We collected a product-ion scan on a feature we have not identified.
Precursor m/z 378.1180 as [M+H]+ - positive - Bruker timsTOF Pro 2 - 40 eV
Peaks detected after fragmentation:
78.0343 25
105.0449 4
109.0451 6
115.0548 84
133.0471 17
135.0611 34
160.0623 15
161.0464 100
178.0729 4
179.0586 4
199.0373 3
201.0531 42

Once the [M+H]+ adduct is accounted for, M = 378.1180 - 1.0073 = 377.1107 Da.
Candidates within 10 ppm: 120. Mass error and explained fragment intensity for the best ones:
C19H18ClF2N3O +0.2 ppm, 100%
C18H18F2N3O2P +0.7 ppm, 100%
C14H15F4N5O3 -1.0 ppm, 100%
C17H14F3N5O2 +2.0 ppm, 100%
C11H16FN7O7 +3.2 ppm, 100%
Coverage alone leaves C17H14F3N5O2 and C14H15F4N5O3 tied. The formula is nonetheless C17H14F3N5O2 (+2.0 ppm, RDBE 12).
Explaining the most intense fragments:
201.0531 C10H8F3O+, loss of C7H7N5O
161.0464 C7H5N4O+, loss of C10H10F3NO
160.0623 C7H6N5+, loss of C10H9F3O2
115.0548 C9H7+, loss of C8H8F3N5O2
Substructure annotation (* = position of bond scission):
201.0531 *C1(c2ccc(OC(F)(F)F)cc2)CC1
161.0464 *C(=O)c1ccnc2c1nnn2C
115.0548 *c1ccc(C2(*)CC2)cc1
This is 3-methyl-N-{1-[4-(trifluoromethoxy)phenyl]cyclopropyl}-3H-[1,2,3]triazolo[4,5-b]pyridine-7-carboxamide (C17H14F3N5O2): Cn1nnc2c(C(=O)NC3(c4ccc(OC(F)(F)F)cc4)CC3)ccnc21
